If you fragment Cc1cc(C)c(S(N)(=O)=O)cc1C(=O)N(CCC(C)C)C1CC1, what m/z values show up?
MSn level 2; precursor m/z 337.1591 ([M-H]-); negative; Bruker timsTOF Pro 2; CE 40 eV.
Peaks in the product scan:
DOMINANT, over 30%: 183.0361,337.1587
INTERMEDIATE, 5 to 30%: 77.9644,78.9729,79.9809,297.1297
MINOR, up to 5%: 239.0500
